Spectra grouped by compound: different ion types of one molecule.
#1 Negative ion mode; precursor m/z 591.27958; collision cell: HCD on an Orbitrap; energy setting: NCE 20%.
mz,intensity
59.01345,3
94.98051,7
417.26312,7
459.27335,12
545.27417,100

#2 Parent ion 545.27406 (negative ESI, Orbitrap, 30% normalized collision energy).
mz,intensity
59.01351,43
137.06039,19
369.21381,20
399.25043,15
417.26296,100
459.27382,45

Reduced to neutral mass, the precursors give 546.2814 from 591.27958 as [M+HCOO]-; 546.2813 from 545.27406 as [M-H]-.
1. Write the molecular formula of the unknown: C30H42O9
2. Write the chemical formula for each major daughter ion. from the [M+HCOO]- precursor, 545.27417 C30H41O9-, 459.27335 C27H39O6-, 417.26312 C25H37O5-, 59.01345 C2H3O2-
3. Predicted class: Prenol lipids / Triterpenoids
4. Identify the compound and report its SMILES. CC(=O)OC1CC(OC(C)=O)C2(C)C(CC(O)C3(C)C2CCC2(C)C(C4=CC(=O)OC4O)CC4OC423)C1(C)C
